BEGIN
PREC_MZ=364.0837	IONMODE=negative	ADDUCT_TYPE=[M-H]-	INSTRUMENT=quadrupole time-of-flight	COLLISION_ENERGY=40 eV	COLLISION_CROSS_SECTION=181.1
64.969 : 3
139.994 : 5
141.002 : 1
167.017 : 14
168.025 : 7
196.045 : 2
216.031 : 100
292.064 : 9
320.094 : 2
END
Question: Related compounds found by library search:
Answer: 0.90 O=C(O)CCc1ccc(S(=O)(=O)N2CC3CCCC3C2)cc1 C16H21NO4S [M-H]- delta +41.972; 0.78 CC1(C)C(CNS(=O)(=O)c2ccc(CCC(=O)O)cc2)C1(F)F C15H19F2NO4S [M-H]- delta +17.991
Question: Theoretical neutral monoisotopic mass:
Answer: 365.0909
Question: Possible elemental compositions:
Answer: C15H18F3NO4S (+0.3 ppm), C13H18ClF2N5OS (+5.8 ppm), C10H21FNO10P (+6.2 ppm); 115 CHNOPSFCl formulas within 10 ppm
Question: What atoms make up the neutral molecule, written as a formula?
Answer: C15H18F3NO4S
Question: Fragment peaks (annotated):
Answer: 292.064 C12H13F3NO2S-, 216.031 C6H9F3NO2S-, 167.017 C8H7O2S-, 139.994 C6H4O2S-
Question: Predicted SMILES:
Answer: O=C(O)CCc1ccc(S(=O)(=O)N2CCCC(C(F)(F)F)C2)cc1
